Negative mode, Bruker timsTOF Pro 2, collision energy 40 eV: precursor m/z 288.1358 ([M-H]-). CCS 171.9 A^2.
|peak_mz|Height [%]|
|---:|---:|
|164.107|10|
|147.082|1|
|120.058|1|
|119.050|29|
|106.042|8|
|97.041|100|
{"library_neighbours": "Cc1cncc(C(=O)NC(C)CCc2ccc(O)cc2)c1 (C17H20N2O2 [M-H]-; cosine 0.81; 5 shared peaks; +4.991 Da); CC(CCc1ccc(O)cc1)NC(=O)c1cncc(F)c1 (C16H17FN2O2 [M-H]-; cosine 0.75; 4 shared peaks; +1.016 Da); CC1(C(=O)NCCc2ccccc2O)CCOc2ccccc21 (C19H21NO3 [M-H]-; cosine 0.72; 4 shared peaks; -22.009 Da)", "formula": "C15H19N3O3", "smiles": "Cc1cc(NC(=O)NC(C)CCc2ccc(O)cc2)on1"}
